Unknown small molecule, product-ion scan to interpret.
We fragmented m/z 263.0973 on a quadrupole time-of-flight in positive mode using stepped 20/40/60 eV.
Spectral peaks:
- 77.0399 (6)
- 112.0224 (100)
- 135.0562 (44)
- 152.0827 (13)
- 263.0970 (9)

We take [M+H]+, so the intact neutral weighs 263.0973 - 1.0073 = 262.0900 Da.
Entry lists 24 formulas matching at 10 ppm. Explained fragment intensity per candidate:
C6H13F3N4O4 +4.3 ppm, 100%
C12H14N4OS +4.5 ppm, 100%
C9H12F2N4O3 +8.7 ppm, 100%
The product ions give C12H14N4OS and C6H13F3N4O4 the same support; formula: C12H14N4OS (+4.5 ppm, RDBE 8).
Fragment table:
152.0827 C7H10N3O+, loss of C5H5NS
135.0562 C7H7N2O+, loss of C5H8N2S
112.0224 C5H6NS+, loss of C7H9N3O
Final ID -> CC(NC(=O)c1cc(C2CC2)[nH]n1)c1nccs1 | C12H14N4OS
